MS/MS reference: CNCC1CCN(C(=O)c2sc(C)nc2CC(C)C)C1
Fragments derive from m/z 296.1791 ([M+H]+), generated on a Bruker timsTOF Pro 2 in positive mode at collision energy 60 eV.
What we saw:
- >30%: 77.0386, 123.0268, 79.0542, 164.0534, 112.0219, 70.9950, 138.0378, 140.0167
- 5-30%: 85.0106, 97.0110, 140.0534, 107.0492, 99.0263, 98.0186, 113.0421, 98.9902
